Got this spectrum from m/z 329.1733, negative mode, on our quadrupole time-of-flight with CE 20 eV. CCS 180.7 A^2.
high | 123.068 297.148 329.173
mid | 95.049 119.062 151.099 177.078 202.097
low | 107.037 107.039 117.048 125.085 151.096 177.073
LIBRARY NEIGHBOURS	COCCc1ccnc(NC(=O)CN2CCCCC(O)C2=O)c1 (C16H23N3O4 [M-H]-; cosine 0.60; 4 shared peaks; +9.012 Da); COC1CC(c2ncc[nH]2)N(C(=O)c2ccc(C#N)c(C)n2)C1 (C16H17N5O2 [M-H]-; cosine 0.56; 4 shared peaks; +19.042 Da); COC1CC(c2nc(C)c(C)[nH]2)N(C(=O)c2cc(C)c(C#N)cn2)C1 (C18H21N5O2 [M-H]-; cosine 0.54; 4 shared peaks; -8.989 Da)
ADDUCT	[M-H]-
FORMULA	C16H22N6O2
FRAGMENTS	297.148 C15H17N6O-, 177.078 C8H9N4O-, 151.099 C7H11N4-, 123.068 C5H7N4-, 119.062 C7H7N2-, 107.037 C4H3N4-
NEUTRAL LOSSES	CH4O (methanol) to 297.148
SMILES	COc1ncccc1CCNC(=O)C1Cn2c(C)nnc2CN1C
